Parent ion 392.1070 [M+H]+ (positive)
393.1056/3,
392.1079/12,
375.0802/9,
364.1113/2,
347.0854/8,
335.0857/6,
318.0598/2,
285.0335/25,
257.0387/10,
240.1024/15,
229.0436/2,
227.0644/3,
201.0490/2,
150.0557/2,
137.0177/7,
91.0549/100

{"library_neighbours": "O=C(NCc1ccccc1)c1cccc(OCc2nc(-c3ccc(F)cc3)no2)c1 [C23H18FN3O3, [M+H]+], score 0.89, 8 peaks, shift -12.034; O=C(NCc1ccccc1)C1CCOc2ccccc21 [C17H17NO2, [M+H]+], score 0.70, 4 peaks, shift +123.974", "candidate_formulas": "C14H23ClN5O2PS (-0.3 ppm), C21H17N3O3S (+1.7 ppm), C11H24ClFN5O3PS (-3.3 ppm), C11H23FN3O7PS (+4.8 ppm); 154 CHNOPSFCl formulas within 10 ppm", "formula": "C21H17N3O3S", "fragments": "285.0335 C14H9N2O3S+, 240.1024 C15H14NO2+, 91.0549 C7H7+", "groups": "amide; benzene ring; thiophene", "smiles": "O=C(NCc1ccccc1)c1cccc(OCc2nc(-c3ccsc3)no2)c1", "instrument": "Bruker timsTOF Pro 2", "collision_energy": "stepped 20/40/60 eV", "ccs": "189.8"}
